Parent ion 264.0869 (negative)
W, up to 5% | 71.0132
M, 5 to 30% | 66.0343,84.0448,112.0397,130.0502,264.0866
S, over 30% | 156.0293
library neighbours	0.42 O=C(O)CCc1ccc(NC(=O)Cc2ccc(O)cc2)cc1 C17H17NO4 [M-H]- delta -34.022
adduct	[M-H]-
candidate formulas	C8H16ClN5O3 (0.0 ppm), C13H15NO5 (-3.2 ppm), C9H11F4N5 (-3.3 ppm); 7 CHNOPSFCl formulas within 5 ppm
formula	C13H15NO5
groups	carboxylic acid; alcohol; carbamate; benzene ring; pyrrolidine
smiles	O=C(O)C1CC(O)CN1C(=O)OCc1ccccc1
instrument	Orbitrap ID-X
collision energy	20% (normalized)
